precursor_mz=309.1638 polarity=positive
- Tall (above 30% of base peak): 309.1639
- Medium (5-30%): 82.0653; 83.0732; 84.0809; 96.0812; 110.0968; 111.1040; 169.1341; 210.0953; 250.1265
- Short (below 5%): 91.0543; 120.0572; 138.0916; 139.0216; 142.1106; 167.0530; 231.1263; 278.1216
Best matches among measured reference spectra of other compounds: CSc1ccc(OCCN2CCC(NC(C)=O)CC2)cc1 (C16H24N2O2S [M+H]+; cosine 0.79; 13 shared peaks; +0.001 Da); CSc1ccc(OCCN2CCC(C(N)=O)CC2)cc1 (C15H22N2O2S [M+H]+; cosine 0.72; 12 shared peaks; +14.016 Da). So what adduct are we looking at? [M+H]+. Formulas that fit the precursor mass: C9H24N8S2 (0.0 ppm), C16H24N2O2S (+2.2 ppm), C13H23ClF2N4 (-4.6 ppm), C13H22F2N2O4 (+5.7 ppm), C12H24N2O7 (-5.9 ppm); 27 CHNOPSFCl formulas within 10 ppm. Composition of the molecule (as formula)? C16H24N2O2S. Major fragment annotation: 250.1265 C14H20NOS+; 84.0809 C5H10N+; 83.0732 C5H9N+. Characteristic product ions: 84.0809 = tetrahydropyridinium (piperidine type). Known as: N-methyl-1-{2-[4-(methylsulfanyl)phenoxy]ethyl}piperidine-3-carboxamide. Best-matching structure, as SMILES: C1CCN(CCOc2ccc(SC)cc2)CC1C(=O)NC. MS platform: Bruker timsTOF Pro 2. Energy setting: 20/40/60 eV combined. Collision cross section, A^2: 179.2.
